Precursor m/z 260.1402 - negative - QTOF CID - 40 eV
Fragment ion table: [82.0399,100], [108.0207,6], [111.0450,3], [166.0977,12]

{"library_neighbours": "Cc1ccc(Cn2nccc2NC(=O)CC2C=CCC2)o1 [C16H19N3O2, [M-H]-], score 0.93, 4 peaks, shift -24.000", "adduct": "[M-H]-", "formula": "C14H19N3O2", "fragments": "166.0977 C8H12N3O-; 108.0207 C4H2N3O-; 82.0399 C3H4N3-", "smiles": "Cc1ccc(Cn2nccc2NC(=O)CC(C)C)o1", "name": "3-methyl-N-{1-[(5-methylfuran-2-yl)methyl]-1H-pyrazol-5-yl}butanamide"}
